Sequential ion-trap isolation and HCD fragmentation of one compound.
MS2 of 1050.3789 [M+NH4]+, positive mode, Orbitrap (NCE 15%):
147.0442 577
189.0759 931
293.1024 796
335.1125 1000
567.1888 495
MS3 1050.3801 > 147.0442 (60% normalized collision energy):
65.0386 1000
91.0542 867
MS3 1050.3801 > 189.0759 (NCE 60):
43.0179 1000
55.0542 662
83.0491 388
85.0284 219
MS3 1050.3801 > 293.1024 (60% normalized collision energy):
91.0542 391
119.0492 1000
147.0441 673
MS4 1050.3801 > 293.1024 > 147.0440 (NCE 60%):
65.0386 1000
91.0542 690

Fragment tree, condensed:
C49H64NO24+ -(C40H57NO22)-> C9H7O2+
C49H64NO24+ -(C41H51NO19)-> C8H13O5+
1. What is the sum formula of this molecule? C49H60O24
2. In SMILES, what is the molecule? CC(=O)OC1C(OC2C(C)OC(Oc3cc(O)c(C4OCC(O)C(O)C4OC4OC(C)C(O)C(O)C4O)c(O)c3C(=O)CCc3ccc(O)cc3)C(OC(=O)C=Cc3ccc(O)cc3)C2O)OC(C)C(O)C1O
